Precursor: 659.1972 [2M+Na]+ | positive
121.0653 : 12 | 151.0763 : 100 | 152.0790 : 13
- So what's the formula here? C16H18N2O3S
- Assign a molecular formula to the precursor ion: C32H36N4NaO6S2+
- Determine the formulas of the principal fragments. 151.0763 C9H11O2+; 121.0653 C8H9O+
- Diagnostic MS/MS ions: 121.0653 = methoxybenzyl
- Index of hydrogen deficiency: 9
- Structure, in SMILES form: COc1ccc(CN(C(=O)C2CC2)c2nccs2)c(OC)c1
- MS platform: Bruker timsTOF Pro 2
- Which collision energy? 60 eV
- CCS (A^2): 254.9
